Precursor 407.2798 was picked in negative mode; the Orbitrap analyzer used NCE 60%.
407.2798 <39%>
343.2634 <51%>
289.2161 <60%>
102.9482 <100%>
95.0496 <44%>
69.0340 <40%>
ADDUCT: [M-H]-
CANDIDATE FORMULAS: C24H40O5 (-1.2 ppm), C20H36F4N4 (-1.3 ppm), C25H41FOS (+2.1 ppm), C25H36N4O (-4.5 ppm), C28H40S (+4.9 ppm); 15 CHNOPSFCl formulas within 5 ppm
FORMULA: C24H40O5
PRECURSOR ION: C24H39O5-
CLASS: Steroids and steroid derivatives / Bile acids, alcohols and derivatives
NP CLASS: Terpenoids; Steroids; Cholane steroids
SMILES: CC(CCC(=O)O)C1CCC2C3C(O)CC4CC(O)CCC4(C)C3CC(O)C12C
NAME: cholic acid
REPORTED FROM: Homo sapiens, Caenorhabditis elegans
